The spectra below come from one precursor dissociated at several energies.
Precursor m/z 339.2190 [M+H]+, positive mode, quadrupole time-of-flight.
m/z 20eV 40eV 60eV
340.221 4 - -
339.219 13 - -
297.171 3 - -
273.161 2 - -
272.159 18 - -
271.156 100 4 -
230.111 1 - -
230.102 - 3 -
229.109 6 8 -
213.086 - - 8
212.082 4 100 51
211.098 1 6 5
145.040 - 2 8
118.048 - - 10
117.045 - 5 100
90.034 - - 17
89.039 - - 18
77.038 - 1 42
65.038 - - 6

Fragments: 271.156 C15H19N4O+; 212.082 C12H10N3O+; 90.034 C6H4N+; 77.038 C6H5+
Formula: C20H26N4O
Smiles: CC1CC1CN(C(=O)c1nc(C2CC2)n(-c2ccccc2)n1)C(C)C
